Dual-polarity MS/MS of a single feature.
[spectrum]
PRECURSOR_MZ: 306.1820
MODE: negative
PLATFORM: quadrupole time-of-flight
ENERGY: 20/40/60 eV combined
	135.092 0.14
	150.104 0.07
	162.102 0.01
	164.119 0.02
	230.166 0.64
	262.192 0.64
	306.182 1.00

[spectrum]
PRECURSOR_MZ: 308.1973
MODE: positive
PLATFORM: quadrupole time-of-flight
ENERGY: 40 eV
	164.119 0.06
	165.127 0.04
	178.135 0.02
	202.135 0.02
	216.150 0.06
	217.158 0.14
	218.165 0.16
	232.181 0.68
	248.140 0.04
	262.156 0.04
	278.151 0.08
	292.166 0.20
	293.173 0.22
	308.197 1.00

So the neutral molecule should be 307.1893 from 306.1820 as [M-H]-, 307.1900 from 308.1973 as [M+H]+.
{"formula": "C16H25N3O3", "fragments": "from the [M-H]- precursor, 262.192 C15H24N3O-; 230.166 C14H20N3-; 150.104 C8H12N3-; 135.092 C8H11N2-", "smiles": "COCC1(C(=O)O)CCCN(c2cc(C(C)(C)C)ncn2)C1"}
